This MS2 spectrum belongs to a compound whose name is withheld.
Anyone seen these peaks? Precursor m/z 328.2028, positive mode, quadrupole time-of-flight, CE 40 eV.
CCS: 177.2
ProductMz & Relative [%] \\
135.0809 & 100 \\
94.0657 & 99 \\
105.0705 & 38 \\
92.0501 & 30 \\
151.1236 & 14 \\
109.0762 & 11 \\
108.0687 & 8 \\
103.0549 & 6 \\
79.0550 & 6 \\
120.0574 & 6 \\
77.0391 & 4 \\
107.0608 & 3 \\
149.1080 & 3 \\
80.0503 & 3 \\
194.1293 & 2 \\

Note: [M+H]+ assumed; M = 328.2028 - 1.0073 = 327.1955 Da.
With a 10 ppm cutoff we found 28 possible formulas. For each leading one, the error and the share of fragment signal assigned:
C16H26FN3O3 -0.9 ppm, 100%
C19H25N3O2 +2.6 ppm, 100%
C12H22FN9O +7.3 ppm, 100%
Rather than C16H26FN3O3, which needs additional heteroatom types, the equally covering C19H25N3O2 is selected (+2.6 ppm, RDBE 9).
Taking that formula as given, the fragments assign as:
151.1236 C9H15N2+, loss of C10H11NO2
135.0809 C9H11O+, loss of C10H15N3O
109.0762 C6H9N2+, loss of C13H17NO2
108.0687 C6H8N2+, loss of C13H18NO2
105.0705 C8H9+, loss of C11H17N3O2
94.0657 C6H8N+, loss of C13H18N2O2
92.0501 C6H6N+, loss of C13H20N2O2
Product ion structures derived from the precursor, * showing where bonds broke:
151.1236 *N(Cc1cccnc1)C(C)C
135.0809 *C(C)c1ccccc1OC
109.0762 *N(*)Cc1cccnc1
108.0687 *N(*)Cc1cccnc1
Record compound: 3-[1-(2-methoxyphenyl)ethyl]-1-(propan-2-yl)-1-[(pyridin-3-yl)methyl]urea [C19H25N3O2] COc1ccccc1C(C)NC(=O)N(Cc1cccnc1)C(C)C
